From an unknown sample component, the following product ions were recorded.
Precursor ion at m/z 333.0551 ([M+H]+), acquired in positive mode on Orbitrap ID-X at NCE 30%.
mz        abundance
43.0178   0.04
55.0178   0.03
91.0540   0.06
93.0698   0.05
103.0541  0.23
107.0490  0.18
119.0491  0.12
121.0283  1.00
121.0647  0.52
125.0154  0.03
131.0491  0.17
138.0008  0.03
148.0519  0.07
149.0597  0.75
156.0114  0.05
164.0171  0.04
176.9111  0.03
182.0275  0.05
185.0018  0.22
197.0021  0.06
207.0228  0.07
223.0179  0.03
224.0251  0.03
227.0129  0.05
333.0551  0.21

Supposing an [M+H]+ ion, M works out to 333.0551 - 1.0073 = 332.0478 Da.
Candidate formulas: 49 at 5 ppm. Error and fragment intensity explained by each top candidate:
C12H13FN2O6S 0.0 ppm, 98%
C15H10ClFN4O2 +0.6 ppm, 97%
C14H10FN4O3P +1.1 ppm, 97%
C15H12N2O5S +3.4 ppm, 98%
C13H14F2N2O2S2 +4.1 ppm, 99%
Coverage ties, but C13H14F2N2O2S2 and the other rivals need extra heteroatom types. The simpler C15H12N2O5S is right (+3.4 ppm; RDBE 11).
Annotated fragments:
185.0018 C6H5N2O3S+, loss of C9H8O2
149.0597 C9H9O2+, loss of C6H4N2O3S
131.0491 C9H7O+, loss of C6H6N2O4S
121.0647 C8H9O+, loss of C7H4N2O4S
121.0283 C7H5O2+, loss of C8H8N2O3S
107.0490 C7H7O+, loss of C8H6N2O4S
103.0541 C8H7+, loss of C7H6N2O5S
Class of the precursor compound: Benzodioxanes / Benzo-1,4-dioxanes
Taken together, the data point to O=c1c2sccc2n(CC2COc3ccccc3O2)c(=O)n1O (C15H12N2O5S).
